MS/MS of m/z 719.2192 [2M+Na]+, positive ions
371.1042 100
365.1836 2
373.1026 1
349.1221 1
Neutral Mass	348.1144
Formula	C17H20N2O4S
Instrument	Bruker timsTOF Pro 2
Collision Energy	20 eV
Ccs	254.4
